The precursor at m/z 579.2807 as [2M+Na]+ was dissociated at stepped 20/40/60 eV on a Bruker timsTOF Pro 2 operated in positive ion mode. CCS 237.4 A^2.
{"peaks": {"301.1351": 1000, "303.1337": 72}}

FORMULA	C15H22N2OS
